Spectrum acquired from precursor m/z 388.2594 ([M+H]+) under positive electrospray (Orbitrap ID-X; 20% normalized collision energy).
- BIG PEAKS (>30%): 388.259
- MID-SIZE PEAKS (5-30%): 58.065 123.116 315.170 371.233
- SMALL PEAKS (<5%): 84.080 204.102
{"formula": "C22H33N3O3", "smiles": "CC1OCC(=O)N(Cc2ccccc2)C1C(=O)NC1CC(C)(C)NC(C)(C)C1"}
